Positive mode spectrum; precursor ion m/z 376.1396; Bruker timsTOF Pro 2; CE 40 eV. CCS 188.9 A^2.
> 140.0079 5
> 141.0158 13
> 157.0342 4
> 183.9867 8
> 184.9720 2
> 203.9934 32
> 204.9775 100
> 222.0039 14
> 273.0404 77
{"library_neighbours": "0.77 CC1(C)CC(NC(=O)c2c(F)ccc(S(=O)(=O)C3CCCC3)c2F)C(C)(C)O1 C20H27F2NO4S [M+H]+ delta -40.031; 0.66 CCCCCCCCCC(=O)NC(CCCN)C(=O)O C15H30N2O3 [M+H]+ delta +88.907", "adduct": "[M+H]+", "candidate_formulas": "C20H25NO2S2 (-0.9 ppm), C11H27FN5O2PS2 (-1.2 ppm), C17H23F2NO4S (+2.0 ppm), C18H24F3NS2 (+5.6 ppm), C14H27F2NO4S2 (-7.0 ppm); 96 CHNOPSFCl formulas within 10 ppm", "formula": "C17H23F2NO4S", "fragments": "273.0404 C12H11F2O3S+, 204.9775 C7H3F2O3S+, 203.9934 C7H4F2NO2S+", "smiles": "CCC(O)CCNC(=O)c1c(F)ccc(S(=O)(=O)C2CCCC2)c1F"}
